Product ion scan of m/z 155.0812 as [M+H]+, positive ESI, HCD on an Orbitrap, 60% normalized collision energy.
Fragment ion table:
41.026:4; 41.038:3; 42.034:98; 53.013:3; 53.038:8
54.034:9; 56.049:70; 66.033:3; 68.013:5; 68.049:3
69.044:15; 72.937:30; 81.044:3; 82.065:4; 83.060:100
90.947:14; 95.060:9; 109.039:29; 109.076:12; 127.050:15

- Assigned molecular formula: C7H10N2O2
- What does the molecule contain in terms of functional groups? carboxylic acid, pyrazole
- What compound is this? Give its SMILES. CCn1ncc(C(=O)O)c1C
